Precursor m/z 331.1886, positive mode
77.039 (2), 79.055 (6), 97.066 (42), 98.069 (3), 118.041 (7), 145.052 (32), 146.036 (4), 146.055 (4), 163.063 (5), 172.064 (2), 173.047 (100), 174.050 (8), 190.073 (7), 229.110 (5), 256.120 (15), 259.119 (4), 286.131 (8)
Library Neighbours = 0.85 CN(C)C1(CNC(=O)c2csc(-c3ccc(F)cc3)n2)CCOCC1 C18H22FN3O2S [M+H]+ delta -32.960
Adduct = [M+H]+
Candidate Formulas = C18H25F3O2 (+2.0 ppm), C16H22N6O2 (+2.7 ppm), C21H24F2O (+5.5 ppm), C13H23F5N4 (-9.0 ppm); 37 CHNOPSFCl formulas within 10 ppm
Formula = C16H22N6O2
Fragments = 286.131 C14H16N5O2+, 256.120 C13H14N5O+, 173.047 C8H5N4O+, 145.052 C7H5N4+, 97.066 C6H9O+
Neutral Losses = C2H7N (dimethylamine or ethylamine) to 286.131
Smiles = CN(C)C1(CNC(=O)c2ccnc(-n3cncn3)c2)CCOCC1
Instrument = Bruker timsTOF Pro 2
Collision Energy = 40 eV
Ccs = 184.6
